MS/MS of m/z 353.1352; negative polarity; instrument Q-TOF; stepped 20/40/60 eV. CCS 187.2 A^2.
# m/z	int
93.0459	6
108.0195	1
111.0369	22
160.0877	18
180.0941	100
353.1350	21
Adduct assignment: [M-H]-. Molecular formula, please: C15H17F3N6O. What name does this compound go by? N-[1-(2,2-difluoroethyl)-1H-pyrazol-4-yl]-4-(3-fluoropyridin-2-yl)piperazine-1-carboxamide. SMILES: O=C(Nc1cnn(CC(F)F)c1)N1CCN(c2ncccc2F)CC1.
